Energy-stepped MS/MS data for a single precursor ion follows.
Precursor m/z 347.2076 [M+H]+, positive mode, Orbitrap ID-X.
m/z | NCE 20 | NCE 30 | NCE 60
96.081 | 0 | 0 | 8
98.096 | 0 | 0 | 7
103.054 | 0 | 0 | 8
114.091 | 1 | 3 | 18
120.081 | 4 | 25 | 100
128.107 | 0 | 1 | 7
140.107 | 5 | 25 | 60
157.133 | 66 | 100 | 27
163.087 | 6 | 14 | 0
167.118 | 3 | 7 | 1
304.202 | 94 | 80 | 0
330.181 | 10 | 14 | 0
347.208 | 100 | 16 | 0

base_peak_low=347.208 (C18H27N4O3+); base_peak_high=120.081 (C8H10N+)
Question: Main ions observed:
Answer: 330.181 C18H24N3O3+, 304.202 C17H26N3O2+, 163.087 C9H11N2O+, 157.133 C8H17N2O+, 140.107 C8H14NO+, 120.081 C8H10N+, 114.091 C6H12NO+
Question: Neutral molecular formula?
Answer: C18H26N4O3
Question: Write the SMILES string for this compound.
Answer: NC(=O)NC(Cc1ccccc1)C(=O)NCC1CN2CCCC2CO1
